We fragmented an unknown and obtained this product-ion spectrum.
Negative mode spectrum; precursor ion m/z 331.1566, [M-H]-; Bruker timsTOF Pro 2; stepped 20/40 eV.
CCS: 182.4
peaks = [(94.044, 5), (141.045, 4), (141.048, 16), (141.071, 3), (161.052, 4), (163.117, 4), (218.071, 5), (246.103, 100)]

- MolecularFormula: C17H21FN4O2
- What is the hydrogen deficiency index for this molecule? 9
- Substructures: amide; benzene ring; pyrazole; aryl fluoride
- Inferred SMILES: CCN(CC(=O)NC(C)C)C(=O)c1ccc(-n2cccn2)c(F)c1
